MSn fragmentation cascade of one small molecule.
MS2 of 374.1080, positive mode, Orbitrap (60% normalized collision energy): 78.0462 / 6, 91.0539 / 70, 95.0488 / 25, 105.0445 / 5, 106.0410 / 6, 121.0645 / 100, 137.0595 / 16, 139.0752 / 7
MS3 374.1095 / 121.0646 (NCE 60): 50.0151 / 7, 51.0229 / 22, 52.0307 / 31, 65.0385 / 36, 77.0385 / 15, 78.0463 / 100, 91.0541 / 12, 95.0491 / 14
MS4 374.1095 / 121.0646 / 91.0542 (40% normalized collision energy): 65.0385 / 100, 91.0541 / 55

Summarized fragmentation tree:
C16H24NO5S2+, minus C8H15NO4S2 gives C8H9O+, minus CH2O gives C7H7+
1. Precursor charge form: [M+H]+
2. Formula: C16H23NO5S2
3. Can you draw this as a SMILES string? COc1ccc(S(=O)(=O)N2CCCC3(CCS(=O)(=O)C3)C2)c(C)c1
